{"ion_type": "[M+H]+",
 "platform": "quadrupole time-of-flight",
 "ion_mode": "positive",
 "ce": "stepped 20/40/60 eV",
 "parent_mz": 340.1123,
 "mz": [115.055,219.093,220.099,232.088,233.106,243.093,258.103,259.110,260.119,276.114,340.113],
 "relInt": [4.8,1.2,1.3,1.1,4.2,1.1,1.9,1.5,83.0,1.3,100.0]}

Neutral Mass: 339.1041
Precursor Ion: C18H18N3O2S+
Fragments: 260.119 C17H14N3+, 115.055 C9H7+
Formula: C18H17N3O2S
Rdbe: 12
Groups: aniline nitrogen; benzene ring; pyrimidine
Smiles: CS(=O)(=O)c1ccc2ncnc(Nc3ccc4c(c3)CCC4)c2c1
